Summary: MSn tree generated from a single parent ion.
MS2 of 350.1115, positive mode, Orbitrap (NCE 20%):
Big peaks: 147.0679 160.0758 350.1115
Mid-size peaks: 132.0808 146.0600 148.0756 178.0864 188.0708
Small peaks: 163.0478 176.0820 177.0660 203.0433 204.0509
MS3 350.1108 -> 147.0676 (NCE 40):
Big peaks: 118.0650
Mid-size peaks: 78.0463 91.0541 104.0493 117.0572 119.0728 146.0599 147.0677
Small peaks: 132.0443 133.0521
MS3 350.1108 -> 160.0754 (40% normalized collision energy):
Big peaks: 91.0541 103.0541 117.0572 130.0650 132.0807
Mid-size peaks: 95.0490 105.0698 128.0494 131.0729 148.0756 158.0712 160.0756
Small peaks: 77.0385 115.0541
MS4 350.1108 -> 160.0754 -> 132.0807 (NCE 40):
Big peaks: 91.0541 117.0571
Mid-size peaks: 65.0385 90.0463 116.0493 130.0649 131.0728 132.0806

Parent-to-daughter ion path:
C17H15F3N3O2+ -(C8H6F3N2O)-> C9H9NO+
C17H15F3N3O2+ -(C7H5F3N2O)-> C10H10NO+ -(CO)-> C9H10N+
Adduct	[M+H]+
Formula	C17H14F3N3O2
Smiles	Cn1ccc2c(OCC(=O)Nc3ccc(C(F)(F)F)nc3)cccc21
Name	EiM08-38345
